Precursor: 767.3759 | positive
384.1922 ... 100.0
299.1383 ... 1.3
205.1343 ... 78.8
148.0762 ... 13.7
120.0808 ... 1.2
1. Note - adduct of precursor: [2M+H]+
2. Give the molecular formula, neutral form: C21H25N3O4
3. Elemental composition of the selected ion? C42H51N6O8+
4. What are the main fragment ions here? 384.1922 C21H26N3O4+; 205.1343 C12H17N2O+; 148.0762 C9H10NO+
5. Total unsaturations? 11
6. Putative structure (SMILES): CNC(=O)c1ccc(CN(C)C(C)C(=O)Nc2ccc3c(c2)OCCO3)cc1
7. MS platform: Bruker timsTOF Pro 2
8. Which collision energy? stepped 20/40/60 eV
9. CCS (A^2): 273.1
